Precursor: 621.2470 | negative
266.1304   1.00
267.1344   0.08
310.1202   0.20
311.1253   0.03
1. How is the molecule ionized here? [2M-H]-
2. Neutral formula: C17H17N3O3
3. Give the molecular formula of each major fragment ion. 310.1202 C17H16N3O3-, 266.1304 C16H16N3O-
4. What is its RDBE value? 11
5. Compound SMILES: O=C(O)C1c2ccccc2CCN1C(=O)CCc1ccncn1
6. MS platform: Bruker timsTOF Pro 2
7. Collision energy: 20 eV
8. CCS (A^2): 239.7
